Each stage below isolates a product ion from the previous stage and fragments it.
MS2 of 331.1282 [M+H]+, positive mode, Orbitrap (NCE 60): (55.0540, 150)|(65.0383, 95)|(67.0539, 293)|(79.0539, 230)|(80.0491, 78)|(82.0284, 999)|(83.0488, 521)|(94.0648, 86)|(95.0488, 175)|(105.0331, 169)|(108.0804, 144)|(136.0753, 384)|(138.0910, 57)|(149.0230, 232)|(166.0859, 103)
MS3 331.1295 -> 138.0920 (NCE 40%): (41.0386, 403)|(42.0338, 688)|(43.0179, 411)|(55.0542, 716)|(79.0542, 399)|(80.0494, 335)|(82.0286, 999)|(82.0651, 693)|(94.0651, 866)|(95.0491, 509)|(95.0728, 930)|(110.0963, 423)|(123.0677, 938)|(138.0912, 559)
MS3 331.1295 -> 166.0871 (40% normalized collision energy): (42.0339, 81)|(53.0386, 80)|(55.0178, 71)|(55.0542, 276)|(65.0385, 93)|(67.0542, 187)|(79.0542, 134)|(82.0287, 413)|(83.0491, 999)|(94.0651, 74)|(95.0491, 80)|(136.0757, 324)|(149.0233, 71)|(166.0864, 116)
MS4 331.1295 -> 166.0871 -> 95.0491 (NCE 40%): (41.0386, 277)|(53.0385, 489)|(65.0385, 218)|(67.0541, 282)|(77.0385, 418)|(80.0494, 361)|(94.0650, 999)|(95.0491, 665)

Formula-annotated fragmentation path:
C17H19N2O5+ -(C9H7NO4)-> C8H12NO+
C17H19N2O5+ -(C8H7NO3)-> C9H12NO2+ -(C3H5NO)-> C6H7O+
{"formula": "C17H18N2O5", "smiles": "Cc1cc(C2(NC(=O)c3cccc(C(=O)O)c3)CCOCC2)on1", "name": "3-{[4-(3-methyl-1,2-oxazol-5-yl)oxan-4-yl]carbamoyl}benzoic acid"}
